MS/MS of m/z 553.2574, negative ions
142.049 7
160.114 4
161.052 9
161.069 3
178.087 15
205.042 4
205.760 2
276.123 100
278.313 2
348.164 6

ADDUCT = [2M-H]-
FORMULA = C15H19NO4
PRECURSOR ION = C30H37N2O8-
FRAGMENTS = 276.123 C15H18NO4-; 178.087 C10H12NO2-; 161.069 C6H11NO4-; 160.114 C11H14N-
RDBE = 7
SMILES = Cc1ccc(OC(C)C(=O)N2CCC(C(=O)O)C2)cc1
NAME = 1-[2-(4-methylphenoxy)propanoyl]pyrrolidine-3-carboxylic acid
INSTRUMENT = Bruker timsTOF Pro 2
COLLISION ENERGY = 20/40/60 eV combined
CCS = 231.7
